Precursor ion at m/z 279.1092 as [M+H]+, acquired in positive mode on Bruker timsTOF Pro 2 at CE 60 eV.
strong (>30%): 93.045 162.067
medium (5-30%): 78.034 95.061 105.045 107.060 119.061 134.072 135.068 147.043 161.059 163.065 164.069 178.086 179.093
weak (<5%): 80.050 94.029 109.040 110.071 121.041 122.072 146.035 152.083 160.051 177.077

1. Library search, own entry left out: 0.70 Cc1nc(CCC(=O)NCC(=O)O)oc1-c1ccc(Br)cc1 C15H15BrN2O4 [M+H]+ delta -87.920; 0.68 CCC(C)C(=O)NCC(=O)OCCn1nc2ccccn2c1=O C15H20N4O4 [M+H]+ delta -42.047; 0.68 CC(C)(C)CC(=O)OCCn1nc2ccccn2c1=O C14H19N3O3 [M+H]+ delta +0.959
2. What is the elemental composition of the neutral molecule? C12H14N4O4
3. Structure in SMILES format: Cn1c(=O)n(C)c2nc(NC(=O)CCC(=O)O)ccc21
